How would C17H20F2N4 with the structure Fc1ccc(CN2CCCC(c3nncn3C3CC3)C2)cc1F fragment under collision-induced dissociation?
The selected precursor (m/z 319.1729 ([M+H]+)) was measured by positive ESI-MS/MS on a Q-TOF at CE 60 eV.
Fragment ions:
>30%: 127.0358 [C7H5F2+]. 5-30%: 101.0202, 107.0297 [C7H4F+]. <5%: 136.0876 [C7H10N3+].
